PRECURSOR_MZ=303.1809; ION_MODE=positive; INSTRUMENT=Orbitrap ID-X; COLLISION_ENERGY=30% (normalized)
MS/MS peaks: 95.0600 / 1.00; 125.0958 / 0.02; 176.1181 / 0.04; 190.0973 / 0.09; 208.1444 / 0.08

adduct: [M+H]+
formula: C16H22N4O2
smiles: C(Oc1cccnc1)C1CC(OC)CN1Cc1ccnn1C
